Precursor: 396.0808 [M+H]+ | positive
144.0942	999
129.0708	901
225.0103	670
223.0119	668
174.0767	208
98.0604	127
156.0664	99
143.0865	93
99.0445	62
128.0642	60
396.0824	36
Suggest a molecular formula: C18H22BrNO4. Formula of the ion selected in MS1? C18H23BrNO4+. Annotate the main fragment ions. 223.0119 C11H12Br+, 174.0767 C7H12NO4+, 144.0942 C11H12+, 129.0708 C10H9+, 98.0604 C5H8NO+. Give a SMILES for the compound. O=C(O)C1(C(=O)NC2CCCCc3cc(Br)ccc32)CCOCC1. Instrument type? Bruker timsTOF Pro 2. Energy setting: stepped 20/40/60 eV. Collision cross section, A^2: 184.9.
